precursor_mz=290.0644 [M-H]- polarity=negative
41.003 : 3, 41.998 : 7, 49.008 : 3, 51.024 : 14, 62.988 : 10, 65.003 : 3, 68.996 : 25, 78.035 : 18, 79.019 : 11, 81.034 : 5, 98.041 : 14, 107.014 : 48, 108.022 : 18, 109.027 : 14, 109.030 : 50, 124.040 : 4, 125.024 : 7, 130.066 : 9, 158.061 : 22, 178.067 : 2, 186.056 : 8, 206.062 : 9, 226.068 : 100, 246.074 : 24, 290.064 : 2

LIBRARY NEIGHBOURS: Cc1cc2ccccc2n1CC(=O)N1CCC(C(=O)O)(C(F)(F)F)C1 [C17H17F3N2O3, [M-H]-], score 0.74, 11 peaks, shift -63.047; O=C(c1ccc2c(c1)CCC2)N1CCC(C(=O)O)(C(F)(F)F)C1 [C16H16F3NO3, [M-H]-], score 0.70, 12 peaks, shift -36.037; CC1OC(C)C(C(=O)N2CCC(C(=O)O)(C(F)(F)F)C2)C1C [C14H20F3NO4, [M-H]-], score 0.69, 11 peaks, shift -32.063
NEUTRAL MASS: 291.0718
FORMULA: C12H12F3NO4
FRAGMENTS: 226.068 C11H10F2NO2-, 109.030 C6H5O2-, 107.014 C6H3O2-
NAME: 1-(5-methylfuran-2-carbonyl)-3-(trifluoromethyl)pyrrolidine-3-carboxylic acid
SMILES: Cc1ccc(C(=O)N2CCC(C(=O)O)(C(F)(F)F)C2)o1
INSTRUMENT: Orbitrap ID-X, MSn scans merged into one pseudo-MS2
COLLISION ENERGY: stepped or merged NCE 15/20/40/60
